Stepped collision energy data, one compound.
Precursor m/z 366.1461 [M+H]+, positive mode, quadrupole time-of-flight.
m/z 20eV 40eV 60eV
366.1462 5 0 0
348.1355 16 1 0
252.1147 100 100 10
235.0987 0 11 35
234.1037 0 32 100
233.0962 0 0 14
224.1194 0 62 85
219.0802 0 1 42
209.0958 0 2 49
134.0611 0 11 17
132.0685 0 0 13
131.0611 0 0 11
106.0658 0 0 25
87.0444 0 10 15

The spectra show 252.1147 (C15H14N3O+) as the strongest signal at low energy, with 234.1037 (C15H12N3+) taking its place at high energy.
{"fragments": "348.1355 C20H18N3O3+, 252.1147 C15H14N3O+, 234.1037 C15H12N3+, 224.1194 C14H14N3+, 134.0611 C8H8NO+, 131.0611 C8H7N2+, 106.0658 C7H8N+, 87.0444 C4H7O2+", "formula": "C20H19N3O4", "smiles": "Cc1ccc(-c2nc3ccccc3nc2O)c(NC(=O)CCCC(=O)O)c1"}
